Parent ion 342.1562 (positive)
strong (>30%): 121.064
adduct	[M+H]+
candidate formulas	C17H19N5O3 (+0.4 ppm), C15H21F2N5S (+1.0 ppm), C14H23ClF3N3O (+2.2 ppm), C14H25F2NO4S (+4.9 ppm); 23 CHNOPSFCl formulas within 5 ppm
formula	C17H19N5O3
diagnostic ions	121.064 = methoxybenzyl
smiles	COc1ccc(Cn2nnc(C(=O)NCc3cc(C)on3)c2C)cc1
instrument	Orbitrap ID-X
collision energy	20% (normalized)
